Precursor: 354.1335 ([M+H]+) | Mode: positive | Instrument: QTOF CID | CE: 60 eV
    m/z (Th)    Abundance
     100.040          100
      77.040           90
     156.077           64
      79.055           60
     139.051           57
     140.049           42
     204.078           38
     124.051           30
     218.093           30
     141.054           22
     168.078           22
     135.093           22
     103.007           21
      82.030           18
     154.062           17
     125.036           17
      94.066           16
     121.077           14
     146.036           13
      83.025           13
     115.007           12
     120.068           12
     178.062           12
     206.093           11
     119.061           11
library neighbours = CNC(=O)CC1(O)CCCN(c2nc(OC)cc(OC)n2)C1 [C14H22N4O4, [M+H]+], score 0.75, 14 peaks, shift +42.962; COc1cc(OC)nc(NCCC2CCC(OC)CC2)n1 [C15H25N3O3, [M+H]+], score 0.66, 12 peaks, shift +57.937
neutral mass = 353.1255
formula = C15H20ClN5O3
groups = alcohol; methoxy; pyrazole; pyrimidine; aryl chloride
smiles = COc1cc(OC)nc(NC2CC(Cn3cc(Cl)cn3)CC2O)n1
